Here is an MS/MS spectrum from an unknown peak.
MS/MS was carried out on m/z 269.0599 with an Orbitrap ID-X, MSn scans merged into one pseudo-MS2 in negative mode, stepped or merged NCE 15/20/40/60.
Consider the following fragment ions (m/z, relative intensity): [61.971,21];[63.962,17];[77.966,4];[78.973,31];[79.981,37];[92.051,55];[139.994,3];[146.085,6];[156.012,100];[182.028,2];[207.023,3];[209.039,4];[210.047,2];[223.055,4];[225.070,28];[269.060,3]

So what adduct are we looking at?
[M-H]-
Suggest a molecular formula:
C11H14N2O4S
Top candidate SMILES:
C=CCN(C)c1ccc(S(N)(=O)=O)cc1C(=O)O
